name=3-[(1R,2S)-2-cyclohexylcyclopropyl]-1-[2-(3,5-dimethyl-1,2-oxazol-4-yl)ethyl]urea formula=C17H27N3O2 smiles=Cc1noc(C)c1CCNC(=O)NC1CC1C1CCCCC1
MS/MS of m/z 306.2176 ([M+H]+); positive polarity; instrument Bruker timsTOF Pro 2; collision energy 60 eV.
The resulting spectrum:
(81.070 1.000) <C6H9+>
(82.066 0.852) <C5H8N+>
(79.054 0.426) <C6H7+>
(167.082 0.276) <C8H11N2O2+>
(124.077 0.128) <C7H10NO+>
(80.052 0.127)
(67.054 0.113) <C5H7+>
(67.042 0.106) <C4H5N+>
(77.039 0.065) <C6H5+>
(83.085 0.058) <C6H11+>
(83.049 0.057)
(125.071 0.051) <C6H9N2O+>
